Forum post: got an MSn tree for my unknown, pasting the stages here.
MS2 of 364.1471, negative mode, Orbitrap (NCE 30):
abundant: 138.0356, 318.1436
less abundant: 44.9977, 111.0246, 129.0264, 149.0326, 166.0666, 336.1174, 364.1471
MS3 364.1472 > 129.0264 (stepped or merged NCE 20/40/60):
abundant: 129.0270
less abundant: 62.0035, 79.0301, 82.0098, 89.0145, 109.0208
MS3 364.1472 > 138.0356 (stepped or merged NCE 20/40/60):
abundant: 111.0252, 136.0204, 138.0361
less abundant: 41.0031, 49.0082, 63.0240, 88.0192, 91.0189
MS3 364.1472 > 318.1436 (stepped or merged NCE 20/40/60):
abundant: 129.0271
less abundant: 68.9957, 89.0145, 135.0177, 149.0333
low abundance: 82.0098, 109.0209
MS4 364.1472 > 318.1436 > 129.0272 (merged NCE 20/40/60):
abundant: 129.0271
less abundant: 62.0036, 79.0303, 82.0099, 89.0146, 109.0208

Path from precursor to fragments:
C21H19FN3O2- -(C14H14N2O)-> C7H5FNO-
C21H19FN3O2- -(CH2O2)-> C20H17FN3-
Adduct	[M-H]-
Formula	C21H20FN3O2
Smiles	c1(C)nn(CC(=O)NC2CCOc3ccc(F)cc32)cc1-c1ccccc1
